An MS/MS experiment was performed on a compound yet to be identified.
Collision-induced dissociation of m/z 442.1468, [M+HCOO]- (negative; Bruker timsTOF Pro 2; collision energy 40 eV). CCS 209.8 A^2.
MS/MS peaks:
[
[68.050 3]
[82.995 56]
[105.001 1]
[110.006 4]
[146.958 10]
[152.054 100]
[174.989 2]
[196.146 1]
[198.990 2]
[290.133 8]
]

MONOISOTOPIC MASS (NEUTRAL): 397.1494
Deduce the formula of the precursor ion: C19H28N3O5S2-
Peak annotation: 290.133 C15H20N3OS-, 152.054 C8H10NS-, 146.958 C4H3O2S2-, 110.006 C5H4NS-, 82.995 C4H3S-, 68.050 C4H6N-
What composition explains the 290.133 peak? C15H20N3OS-
Name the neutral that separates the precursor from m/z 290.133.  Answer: C4H8O4S
Empirical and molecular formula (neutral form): C18H27N3O3S2
Compute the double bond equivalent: 7
Which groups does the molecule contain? tertiary amine; urea; piperidine; thiophene
Report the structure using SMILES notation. s1ccc2c1S(=O)(=O)C(C)CC2NC(=O)NC1CCN(CC(=C)C)CC1
